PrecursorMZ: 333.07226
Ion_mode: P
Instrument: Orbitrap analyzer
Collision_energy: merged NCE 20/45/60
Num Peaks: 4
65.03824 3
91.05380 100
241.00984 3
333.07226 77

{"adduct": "[M+H]+", "formula": "C16H16N2O2S2", "fragments": "91.05380 C7H7+", "diagnostic_ions": "91.05380 = benzyl/tropylium", "groups": "sulfone; benzene ring; thiazole", "smiles": "S(C)(=O)(=O)c1cccc2sc(N(C)Cc3ccccc3)nc12"}
